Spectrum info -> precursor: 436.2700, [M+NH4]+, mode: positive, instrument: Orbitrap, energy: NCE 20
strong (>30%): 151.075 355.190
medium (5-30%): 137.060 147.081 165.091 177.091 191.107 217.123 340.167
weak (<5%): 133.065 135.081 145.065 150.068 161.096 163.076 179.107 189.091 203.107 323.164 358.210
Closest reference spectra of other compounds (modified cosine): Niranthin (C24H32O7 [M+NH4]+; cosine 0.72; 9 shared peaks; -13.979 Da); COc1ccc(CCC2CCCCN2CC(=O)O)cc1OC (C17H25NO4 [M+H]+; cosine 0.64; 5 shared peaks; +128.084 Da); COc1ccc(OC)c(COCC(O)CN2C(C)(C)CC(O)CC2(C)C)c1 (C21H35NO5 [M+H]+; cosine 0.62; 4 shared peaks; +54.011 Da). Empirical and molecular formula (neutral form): C24H34O6. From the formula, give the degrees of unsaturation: 8. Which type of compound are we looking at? Lignans, neolignans and related compounds / Dibenzylbutane lignans. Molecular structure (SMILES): COCC(Cc1ccc(OC)c(OC)c1)C(COC)Cc1ccc(OC)c(OC)c1. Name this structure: Phyllanthin.
